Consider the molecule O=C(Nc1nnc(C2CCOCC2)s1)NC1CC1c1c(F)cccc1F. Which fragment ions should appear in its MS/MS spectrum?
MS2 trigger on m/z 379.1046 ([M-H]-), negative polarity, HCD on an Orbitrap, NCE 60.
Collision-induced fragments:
Major (> 30 %) | 57.9750 / 72.9859
Moderate (5–30 %) | 41.0140 / 41.9980 / 93.0451 / 144.0447 / 184.0538
Minor (≤ 5 %) | 45.9751 / 113.0201 / 146.0402
